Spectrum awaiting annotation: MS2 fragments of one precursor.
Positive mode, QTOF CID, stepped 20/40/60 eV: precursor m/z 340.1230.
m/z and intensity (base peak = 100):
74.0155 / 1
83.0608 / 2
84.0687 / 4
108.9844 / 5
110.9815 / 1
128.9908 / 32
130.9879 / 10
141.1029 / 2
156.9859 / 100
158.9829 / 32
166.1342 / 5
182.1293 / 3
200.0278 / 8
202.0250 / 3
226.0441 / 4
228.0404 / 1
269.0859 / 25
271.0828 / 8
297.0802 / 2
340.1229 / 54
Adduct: [M+H]+
Formula: C16H19ClFN3O2
Smiles: CN1CCC(N2CCN(C(=O)c3ccc(F)cc3Cl)CC2)C1=O
Name: 3-[4-(2-chloro-4-fluorobenzoyl)piperazin-1-yl]-1-methylpyrrolidin-2-one
